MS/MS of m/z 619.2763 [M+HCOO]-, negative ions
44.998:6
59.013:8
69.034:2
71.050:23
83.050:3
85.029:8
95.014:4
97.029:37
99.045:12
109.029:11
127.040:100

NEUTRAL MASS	574.2778
FORMULA	C31H42O10
FRAGMENTS	127.040 C6H7O3-, 109.029 C6H5O2-, 99.045 C5H7O2-, 97.029 C5H5O2-, 71.050 C4H7O-
NP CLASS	Terpenoids; Steroids
NAME	Asclepin
SMILES	CC(=O)OC1CC(C)OC2OC3CC4CCC5C(CCC6(C)C(C7=CC(=O)OC7)CCC56O)C4(C=O)CC3OC12O
INSTRUMENT	Orbitrap ID-X
COLLISION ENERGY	NCE 60%
